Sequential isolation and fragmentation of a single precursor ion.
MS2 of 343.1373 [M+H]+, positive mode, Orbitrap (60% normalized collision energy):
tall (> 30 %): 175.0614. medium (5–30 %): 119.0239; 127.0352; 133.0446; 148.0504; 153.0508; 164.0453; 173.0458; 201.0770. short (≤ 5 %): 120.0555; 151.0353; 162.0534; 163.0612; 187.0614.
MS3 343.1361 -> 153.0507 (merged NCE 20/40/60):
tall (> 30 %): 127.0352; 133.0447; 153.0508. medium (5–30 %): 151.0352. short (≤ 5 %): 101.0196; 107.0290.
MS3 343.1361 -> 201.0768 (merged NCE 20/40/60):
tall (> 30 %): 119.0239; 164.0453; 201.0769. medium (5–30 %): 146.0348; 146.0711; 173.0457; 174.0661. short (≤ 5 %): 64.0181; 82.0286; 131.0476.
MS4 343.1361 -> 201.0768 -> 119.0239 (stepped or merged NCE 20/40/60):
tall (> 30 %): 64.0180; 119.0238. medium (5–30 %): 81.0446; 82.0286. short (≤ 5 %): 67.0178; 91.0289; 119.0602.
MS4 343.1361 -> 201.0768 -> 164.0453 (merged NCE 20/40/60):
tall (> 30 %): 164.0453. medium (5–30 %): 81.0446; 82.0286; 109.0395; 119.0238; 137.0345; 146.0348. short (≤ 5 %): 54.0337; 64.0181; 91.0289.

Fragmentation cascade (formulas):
C18H17F2N4O+ -(C9H10N4O)-> C9H7F2+
C18H17F2N4O+ -(C8H8F2)-> C10H9N4O+
FORMULA: C18H16F2N4O
SMILES: O=c1[nH]cnc2c(N3CCC(c4ccc(F)c(F)c4)CC3)nccc12
